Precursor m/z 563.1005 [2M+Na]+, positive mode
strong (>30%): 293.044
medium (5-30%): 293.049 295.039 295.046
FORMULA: C15H11ClN2O
INSTRUMENT: Bruker timsTOF Pro 2
COLLISION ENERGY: 40 eV
CCS: 227.4
